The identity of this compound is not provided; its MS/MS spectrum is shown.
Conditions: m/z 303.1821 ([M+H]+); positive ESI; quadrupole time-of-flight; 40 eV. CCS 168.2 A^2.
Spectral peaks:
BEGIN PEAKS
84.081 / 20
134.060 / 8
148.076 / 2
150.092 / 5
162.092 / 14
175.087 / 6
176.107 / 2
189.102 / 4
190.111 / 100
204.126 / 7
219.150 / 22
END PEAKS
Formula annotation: C16H22N4O2. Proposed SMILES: COc1ccccc1N1CCN(C(C)c2nnc(C)o2)CC1.
